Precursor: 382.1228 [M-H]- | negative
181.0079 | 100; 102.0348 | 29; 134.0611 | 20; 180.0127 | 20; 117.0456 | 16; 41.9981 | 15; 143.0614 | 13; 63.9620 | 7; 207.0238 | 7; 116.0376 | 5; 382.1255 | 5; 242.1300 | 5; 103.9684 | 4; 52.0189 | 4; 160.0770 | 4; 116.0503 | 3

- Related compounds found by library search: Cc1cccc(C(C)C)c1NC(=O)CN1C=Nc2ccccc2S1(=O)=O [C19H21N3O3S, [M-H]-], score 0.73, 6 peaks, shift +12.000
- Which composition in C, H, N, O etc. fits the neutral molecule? C20H21N3O3S
- What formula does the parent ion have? C20H20N3O3S-
- Assigned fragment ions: 181.0079 C7H5N2O2S-, 180.0127 C8H6NO2S-, 134.0611 C8H8NO-, 117.0456 C7H5N2-, 102.0348 C7H4N-
- Diagnostic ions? 41.9981 = cyanate
- Substructures: amide, sulfonamide, benzene ring, piperidine
- What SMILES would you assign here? Cc1ccc(C(=O)N2CCC(N=C3NS(=O)(=O)c4ccccc43)CC2)cc1
- Instrument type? Orbitrap ID-X
- Which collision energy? NCE 60
